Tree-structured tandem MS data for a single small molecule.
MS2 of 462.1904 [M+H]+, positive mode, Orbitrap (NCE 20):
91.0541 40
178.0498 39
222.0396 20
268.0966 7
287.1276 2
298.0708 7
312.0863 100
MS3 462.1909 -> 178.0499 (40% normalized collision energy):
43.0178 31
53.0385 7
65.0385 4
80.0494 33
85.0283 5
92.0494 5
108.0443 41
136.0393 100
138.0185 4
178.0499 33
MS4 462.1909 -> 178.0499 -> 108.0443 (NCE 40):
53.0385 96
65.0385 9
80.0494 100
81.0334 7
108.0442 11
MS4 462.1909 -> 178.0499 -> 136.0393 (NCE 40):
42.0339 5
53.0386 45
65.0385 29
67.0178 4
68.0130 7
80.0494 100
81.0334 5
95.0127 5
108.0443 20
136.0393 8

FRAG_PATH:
C27H28NO6+ -(C18H20O3)-> C9H8NO3+ -(C2H2O)-> C7H6NO2+
formula: C27H27NO6
smiles: CCCCOc1ccccc1C1C(C(=O)OCc2ccccc2)=C(N)Oc2cc(C)oc(=O)c21
